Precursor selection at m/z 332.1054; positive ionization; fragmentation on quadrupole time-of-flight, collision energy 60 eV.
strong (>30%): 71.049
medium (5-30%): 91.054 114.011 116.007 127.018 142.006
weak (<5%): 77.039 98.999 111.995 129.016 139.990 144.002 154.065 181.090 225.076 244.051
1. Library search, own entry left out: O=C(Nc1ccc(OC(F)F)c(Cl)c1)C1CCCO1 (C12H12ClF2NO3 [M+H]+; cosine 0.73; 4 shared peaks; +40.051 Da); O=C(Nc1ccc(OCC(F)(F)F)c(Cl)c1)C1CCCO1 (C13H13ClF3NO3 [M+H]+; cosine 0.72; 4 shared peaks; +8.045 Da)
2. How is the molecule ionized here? [M+H]+
3. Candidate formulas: C11H24Cl2N3O2P (-0.6 ppm), C18H18ClNO3 (+1.8 ppm), C11H12F3N7O2 (-7.0 ppm); 69 CHNOPSFCl formulas within 10 ppm
4. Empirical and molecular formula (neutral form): C18H18ClNO3
5. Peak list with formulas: 142.006 C6H5ClNO+, 114.011 C5H5ClN+, 91.054 C7H7+, 71.049 C4H7O+
6. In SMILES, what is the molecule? Cc1cccc(Oc2ccc(Cl)cc2NC(=O)C2CCCO2)c1
